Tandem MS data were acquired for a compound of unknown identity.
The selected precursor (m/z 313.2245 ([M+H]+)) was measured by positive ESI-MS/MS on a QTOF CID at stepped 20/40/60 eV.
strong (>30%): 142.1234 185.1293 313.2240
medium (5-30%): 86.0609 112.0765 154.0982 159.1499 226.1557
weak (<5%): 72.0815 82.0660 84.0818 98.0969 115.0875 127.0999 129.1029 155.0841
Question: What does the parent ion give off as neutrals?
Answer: C4H9NO (morpholine) to 226.1557
Question: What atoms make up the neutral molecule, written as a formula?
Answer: C15H28N4O3
Question: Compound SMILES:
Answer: CN1CC(NC(=O)NC(C)(C)CN2CCOCC2)CCC1=O
